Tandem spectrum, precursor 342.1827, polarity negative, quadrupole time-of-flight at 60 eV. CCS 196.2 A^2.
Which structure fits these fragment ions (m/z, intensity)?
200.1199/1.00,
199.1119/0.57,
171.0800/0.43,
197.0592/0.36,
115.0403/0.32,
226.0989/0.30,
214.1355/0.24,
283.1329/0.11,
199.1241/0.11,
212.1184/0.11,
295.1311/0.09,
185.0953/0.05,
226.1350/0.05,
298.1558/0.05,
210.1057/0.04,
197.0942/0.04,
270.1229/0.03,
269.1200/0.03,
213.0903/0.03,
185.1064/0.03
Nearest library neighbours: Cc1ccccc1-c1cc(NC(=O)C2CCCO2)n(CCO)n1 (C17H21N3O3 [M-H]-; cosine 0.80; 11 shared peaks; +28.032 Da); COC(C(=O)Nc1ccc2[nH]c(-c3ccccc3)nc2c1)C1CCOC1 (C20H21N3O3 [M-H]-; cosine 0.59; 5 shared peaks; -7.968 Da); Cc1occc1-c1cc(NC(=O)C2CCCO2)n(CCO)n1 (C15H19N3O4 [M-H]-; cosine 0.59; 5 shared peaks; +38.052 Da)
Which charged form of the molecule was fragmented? [M-H]-
What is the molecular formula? C19H25N3O3
Best-matching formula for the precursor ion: C19H24N3O3-
Fragment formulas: 298.1558 C17H20N3O2-; 226.1350 C14H16N3-; 226.0989 C13H12N3O-; 214.1355 C13H16N3-; 212.1184 C13H14N3-; 210.1057 C13H12N3-; 200.1199 C12H14N3-; 199.1241 C13H15N2-
Elucidated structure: CCCc1ccc(-c2cc(NC(=O)C3CCCO3)n(CCO)n2)cc1
Name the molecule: N-[1-(2-hydroxyethyl)-3-(4-propylphenyl)-1H-pyrazol-5-yl]oxolane-2-carboxamide
